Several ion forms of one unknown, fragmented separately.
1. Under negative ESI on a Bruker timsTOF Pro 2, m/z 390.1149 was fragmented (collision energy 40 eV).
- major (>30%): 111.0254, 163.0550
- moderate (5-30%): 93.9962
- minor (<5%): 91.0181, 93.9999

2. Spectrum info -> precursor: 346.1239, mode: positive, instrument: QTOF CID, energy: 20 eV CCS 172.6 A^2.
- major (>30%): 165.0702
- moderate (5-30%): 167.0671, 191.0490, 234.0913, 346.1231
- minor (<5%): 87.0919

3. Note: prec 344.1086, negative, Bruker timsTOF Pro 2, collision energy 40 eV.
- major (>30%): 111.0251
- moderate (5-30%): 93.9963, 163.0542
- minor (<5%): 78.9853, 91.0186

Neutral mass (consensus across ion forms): 345.1167 from 390.1149 as [M+HCOO]-; 345.1166 from 346.1239 as [M+H]+; 345.1159 from 344.1086 as [M-H]-
1. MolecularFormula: C14H20FN3O4S
2. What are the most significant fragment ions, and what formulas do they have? from the [M-H]- precursor, 163.0542 C5H11N2O2S-, 111.0251 C6H4FO-, 93.9963 CH4NO2S-, 91.0186 C6H3O-
3. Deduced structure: CS(=O)(=O)N1CCN(C(=O)NCCOc2ccc(F)cc2)CC1
